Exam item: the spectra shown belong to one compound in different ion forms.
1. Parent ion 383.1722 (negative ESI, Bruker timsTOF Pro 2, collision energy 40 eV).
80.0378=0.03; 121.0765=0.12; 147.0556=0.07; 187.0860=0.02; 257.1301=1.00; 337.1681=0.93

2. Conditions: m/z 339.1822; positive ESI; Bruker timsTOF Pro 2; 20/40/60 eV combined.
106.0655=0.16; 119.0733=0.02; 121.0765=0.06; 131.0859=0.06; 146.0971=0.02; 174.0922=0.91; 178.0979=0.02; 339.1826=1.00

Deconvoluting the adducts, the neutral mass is 338.1740 from 383.1722 as [M+HCOO]-; 338.1749 from 339.1822 as [M+H]+.
Formula	C19H22N4O2
Fragments	from the [M+HCOO]- precursor, 337.1681 C19H21N4O2-; 257.1301 C15H17N2O2-; 147.0556 C8H7N2O-; 121.0765 C7H9N2-
Smiles	O=C(NCc1ccc(N2CCCC2=O)cc1)C1CCn2cncc2C1
